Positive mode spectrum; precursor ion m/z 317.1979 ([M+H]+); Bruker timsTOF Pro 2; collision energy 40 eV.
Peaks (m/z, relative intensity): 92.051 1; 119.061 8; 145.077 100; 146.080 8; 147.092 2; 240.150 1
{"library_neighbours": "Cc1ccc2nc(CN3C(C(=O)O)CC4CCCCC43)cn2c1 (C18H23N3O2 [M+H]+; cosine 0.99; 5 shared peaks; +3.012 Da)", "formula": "C17H24N4O2", "smiles": "CNC(=O)CC1(O)CCCN(Cc2cn3cccc(C)c3n2)C1"}
